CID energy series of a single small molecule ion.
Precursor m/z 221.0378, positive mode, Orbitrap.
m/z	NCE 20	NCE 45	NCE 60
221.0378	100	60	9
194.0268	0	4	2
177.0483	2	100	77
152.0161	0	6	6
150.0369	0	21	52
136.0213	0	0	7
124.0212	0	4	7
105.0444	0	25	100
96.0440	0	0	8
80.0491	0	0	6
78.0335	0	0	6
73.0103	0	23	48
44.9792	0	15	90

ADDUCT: [M+H]+
FRAGMENTS: 177.0483 C9H9N2S+
FORMULA: C10H8N2O2S
SMILES: Cc1nc(-c2cccnc2)sc1C(=O)O
